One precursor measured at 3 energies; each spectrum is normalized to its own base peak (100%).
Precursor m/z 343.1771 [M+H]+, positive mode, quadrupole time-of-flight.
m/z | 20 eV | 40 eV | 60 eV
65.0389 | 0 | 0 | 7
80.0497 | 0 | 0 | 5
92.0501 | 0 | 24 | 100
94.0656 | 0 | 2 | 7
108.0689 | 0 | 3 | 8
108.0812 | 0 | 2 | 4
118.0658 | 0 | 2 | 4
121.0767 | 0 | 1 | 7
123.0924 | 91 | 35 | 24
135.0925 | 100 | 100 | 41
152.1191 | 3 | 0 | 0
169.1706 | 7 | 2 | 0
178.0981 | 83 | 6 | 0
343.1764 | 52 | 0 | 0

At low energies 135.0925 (C8H11N2+) dominates the spectrum; 92.0501 (C6H6N+) does so at high energies.
1. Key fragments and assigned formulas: 178.0981 C9H12N3O+; 135.0925 C8H11N2+; 123.0924 C7H11N2+; 92.0501 C6H6N+
2. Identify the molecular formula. C18H22N4O3
3. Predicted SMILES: CN(C)c1ncccc1CNC(=O)NCC1COc2ccccc2O1
